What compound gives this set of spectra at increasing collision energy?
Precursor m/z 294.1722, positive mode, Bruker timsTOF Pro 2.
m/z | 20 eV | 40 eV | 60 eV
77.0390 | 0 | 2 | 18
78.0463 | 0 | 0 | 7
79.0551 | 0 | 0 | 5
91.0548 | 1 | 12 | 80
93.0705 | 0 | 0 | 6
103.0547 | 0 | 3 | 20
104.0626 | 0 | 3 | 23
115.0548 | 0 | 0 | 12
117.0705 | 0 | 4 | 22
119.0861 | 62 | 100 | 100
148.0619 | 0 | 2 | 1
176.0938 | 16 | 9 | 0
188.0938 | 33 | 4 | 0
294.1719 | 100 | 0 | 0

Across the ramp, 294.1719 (C17H20N5+) is the base peak at the low end and 119.0861 (C9H11+) at the high end.
Adduct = [M+H]+
Fragments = 188.0938 C9H10N5+, 176.0938 C8H10N5+, 119.0861 C9H11+, 117.0705 C9H9+, 115.0548 C9H7+, 104.0626 C8H8+, 103.0547 C8H7+, 91.0548 C7H7+
Formula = C17H19N5
Smiles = Cc1ccc(CNc2ncnc3c2ncn3C2CC2)c(C)c1
